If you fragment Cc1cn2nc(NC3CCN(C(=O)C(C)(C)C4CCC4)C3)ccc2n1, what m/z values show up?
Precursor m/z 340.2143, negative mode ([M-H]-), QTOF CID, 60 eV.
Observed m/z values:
93.0454 3
105.0465 9
120.0555 3
131.0488 22
132.0572 100
147.0658 13
148.0786 2
172.0726 2
172.0765 3
186.0922 6
187.0991 10
199.0975 19
214.0704 2
Ion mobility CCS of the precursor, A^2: 188.9
